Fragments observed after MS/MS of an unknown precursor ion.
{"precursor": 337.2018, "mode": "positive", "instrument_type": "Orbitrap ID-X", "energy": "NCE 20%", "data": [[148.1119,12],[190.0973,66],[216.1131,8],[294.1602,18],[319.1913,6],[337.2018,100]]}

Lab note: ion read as [M+H]+, so M = 337.2018 - 1.0073 = 336.1945 Da.
Within 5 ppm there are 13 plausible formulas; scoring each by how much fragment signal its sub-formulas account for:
C10H22F2N10O -0.3 ppm, 24%
C20H24N4O -1.5 ppm, 100%
C17H25FN4O2 -4.9 ppm, 78%
Going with C20H24N4O here - most fragments fit it, -1.5 ppm off, RDBE 11.
Main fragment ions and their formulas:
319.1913 C20H23N4+, loss of water (H2O)
294.1602 C18H20N3O+, loss of C2H5N
216.1131 C12H14N3O+, loss of C8H11N
190.0973 C10H12N3O+, loss of C10H13N
148.1119 C10H14N+, loss of C10H11N3O
Substructures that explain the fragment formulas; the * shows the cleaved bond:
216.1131 *CCN(CC*)C(=O)c1cc(C2CC2)ncn1
Formula C20H24N4O - structure Cc1ccc(C)c(N2CCN(C(=O)c3cc(C4CC4)ncn3)CC2)c1.
